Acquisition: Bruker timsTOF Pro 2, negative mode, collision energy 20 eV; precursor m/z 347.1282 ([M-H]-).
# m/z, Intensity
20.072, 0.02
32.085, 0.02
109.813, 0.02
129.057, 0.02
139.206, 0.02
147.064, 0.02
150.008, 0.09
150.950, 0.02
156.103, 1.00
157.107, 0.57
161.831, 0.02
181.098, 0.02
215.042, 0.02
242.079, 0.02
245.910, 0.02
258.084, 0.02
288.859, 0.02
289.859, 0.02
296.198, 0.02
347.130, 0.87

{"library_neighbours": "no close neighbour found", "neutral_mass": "348.1353", "formula": "C17H21ClN4O2", "precursor_ion": "C17H20ClN4O2-", "fragments": "156.103 C8H14NO2-", "smiles": "CC1CCC(C(=O)O)C(C)N1Cc1cn(-c2ccc(Cl)cc2)nn1"}
